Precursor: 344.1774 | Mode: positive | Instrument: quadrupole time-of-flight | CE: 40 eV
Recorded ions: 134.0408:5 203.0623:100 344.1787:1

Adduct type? [M+H]+
Which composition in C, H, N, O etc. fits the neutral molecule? C19H22FN3O2
Predicted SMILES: Cn1nc(C(=O)N2CCC3(CO)CCCC23)cc1-c1ccc(F)cc1
